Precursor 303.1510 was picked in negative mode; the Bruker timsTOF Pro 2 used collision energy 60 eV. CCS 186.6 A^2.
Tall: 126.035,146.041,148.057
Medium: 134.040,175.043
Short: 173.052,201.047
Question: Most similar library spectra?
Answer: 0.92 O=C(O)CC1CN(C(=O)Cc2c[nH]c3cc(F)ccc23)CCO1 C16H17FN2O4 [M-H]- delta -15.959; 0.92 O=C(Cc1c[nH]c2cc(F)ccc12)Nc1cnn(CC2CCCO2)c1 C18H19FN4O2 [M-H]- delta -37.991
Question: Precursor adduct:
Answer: [M-H]-
Question: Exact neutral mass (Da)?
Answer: 304.1587
Question: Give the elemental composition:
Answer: C17H21FN2O2
Question: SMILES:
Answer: CC(C)OC1CC(NC(=O)Cc2c[nH]c3cc(F)ccc23)C1
